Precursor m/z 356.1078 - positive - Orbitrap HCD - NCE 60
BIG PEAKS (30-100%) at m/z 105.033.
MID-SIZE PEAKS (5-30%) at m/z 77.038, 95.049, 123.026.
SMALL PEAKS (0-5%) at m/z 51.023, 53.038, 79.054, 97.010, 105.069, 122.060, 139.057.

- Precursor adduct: [M+H]+
- Formula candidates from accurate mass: C17H22ClNO3S (-1.0 ppm), C16H14FN7S (-2.9 ppm), C10H13F4N7O3 (-3.0 ppm), C10H18F5N3O3S (+4.6 ppm); 48 CHNOPSFCl formulas within 5 ppm
- Elemental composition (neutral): C17H22ClNO3S
- Precursor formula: C17H23ClNO3S+
- Which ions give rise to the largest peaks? 123.026 C7H7S+; 105.033 C7H5O+; 95.049 C6H7O+
- Double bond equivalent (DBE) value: 7
- Which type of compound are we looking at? Benzenoids > Benzene and substituted derivatives > Benzoic acids and derivatives
- Write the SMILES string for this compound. COC(=O)CCCCC1SCC(NC(=O)c2ccccc2)C1Cl
